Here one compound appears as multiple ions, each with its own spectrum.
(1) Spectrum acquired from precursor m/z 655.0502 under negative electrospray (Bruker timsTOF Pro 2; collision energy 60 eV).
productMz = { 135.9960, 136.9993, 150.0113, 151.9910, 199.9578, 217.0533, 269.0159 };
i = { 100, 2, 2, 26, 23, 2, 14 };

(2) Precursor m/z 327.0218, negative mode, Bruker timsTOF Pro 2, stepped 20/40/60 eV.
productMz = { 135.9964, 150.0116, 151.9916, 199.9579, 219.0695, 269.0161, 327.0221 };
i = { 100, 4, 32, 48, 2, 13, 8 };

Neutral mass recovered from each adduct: 328.0287 from 655.0502 as [2M-H]-, 328.0291 from 327.0218 as [M-H]-.
1. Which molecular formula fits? C13H13ClN2O4S
2. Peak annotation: from the [2M-H]- precursor, 199.9578 C7H3ClNO2S-; 135.9960 C7H3ClN-
3. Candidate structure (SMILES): N#Cc1cc(Cl)ccc1S(=O)(=O)N(CC(=O)O)C1CCC1
